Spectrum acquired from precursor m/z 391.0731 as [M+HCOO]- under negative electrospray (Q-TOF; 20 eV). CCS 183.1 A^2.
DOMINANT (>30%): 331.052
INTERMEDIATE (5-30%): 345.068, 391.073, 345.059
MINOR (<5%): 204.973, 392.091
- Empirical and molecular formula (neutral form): C14H19ClN2O4S
- Neutral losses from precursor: CH2O2 (formic acid from the adduct) to 345.068
- Resolved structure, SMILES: COc1ccc(S(=O)(=O)N2CCCC(CC(N)=O)C2)cc1Cl
